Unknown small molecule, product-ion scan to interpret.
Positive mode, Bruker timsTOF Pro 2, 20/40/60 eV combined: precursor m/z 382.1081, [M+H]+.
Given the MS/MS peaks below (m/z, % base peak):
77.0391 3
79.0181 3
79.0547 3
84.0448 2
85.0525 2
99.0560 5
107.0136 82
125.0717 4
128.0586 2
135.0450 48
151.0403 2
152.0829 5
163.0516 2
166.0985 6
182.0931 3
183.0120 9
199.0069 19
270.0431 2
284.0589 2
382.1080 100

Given [M+H]+, one obtains M = 382.1081 - 1.0073 = 381.1008 Da.
139 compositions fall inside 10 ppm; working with C16H19N3O6S (+3.6 ppm; RDBE 9).
Sub-formulas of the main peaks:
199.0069 C8H7O4S+, loss of C8H13N3O2
183.0120 C8H7O3S+, loss of C8H13N3O3
166.0985 C8H12N3O+, loss of C8H8O5S
135.0450 C8H7O2+, loss of C8H13N3O4S
107.0136 C6H3O2+, loss of C10H17N3O4S
Give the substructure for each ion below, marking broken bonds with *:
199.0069 *S(=O)(=O)c1cccc2c1OCCO2
135.0450 *c1cccc2c1OCCO2
ID: O1CCOc2cccc(S(=O)(=O)N3CCOC(c4nnc(CC)o4)C3)c21  FORMULA: C16H19N3O6S
